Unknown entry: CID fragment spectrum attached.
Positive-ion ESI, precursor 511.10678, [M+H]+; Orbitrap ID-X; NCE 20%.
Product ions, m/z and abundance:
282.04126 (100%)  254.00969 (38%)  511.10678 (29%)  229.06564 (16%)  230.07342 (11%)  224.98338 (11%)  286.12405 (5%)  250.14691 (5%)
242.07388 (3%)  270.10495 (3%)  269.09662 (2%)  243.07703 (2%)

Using [M+H]+, the arithmetic 511.10678 - 1.0073 gives 510.0995 Da for M.
formula_candidates=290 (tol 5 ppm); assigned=C24H22ClF3N2O3S; error=+0.6 ppm; rdbe=13
Interpretation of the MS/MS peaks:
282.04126 C10H11F3NO3S+, loss of C14H12ClN
254.00969 C8H7F3NO3S+, loss of C16H16ClN
250.14691 C17H18N2+, loss of C7H5ClF3O3S
230.07342 C14H13ClN+, loss of C10H10F3NO3S
224.98338 C7H4F3O3S+, loss of C17H19ClN2
Annotation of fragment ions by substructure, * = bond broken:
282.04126 *CCCNS(=O)(=O)c1ccc(OC(F)(F)F)cc1
254.00969 *CNS(=O)(=O)c1ccc(OC(F)(F)F)cc1
250.14691 *NCCCN1c2ccccc2CCc2ccc(*)cc21
230.07342 *N1c2ccccc2CCc2ccc(Cl)cc21
Name: RTC-5; Formula: C24H22ClF3N2O3S; SMILES: O=S(=O)(NCCCN1c2ccccc2CCc2ccc(Cl)cc21)c1ccc(OC(F)(F)F)cc1
Remember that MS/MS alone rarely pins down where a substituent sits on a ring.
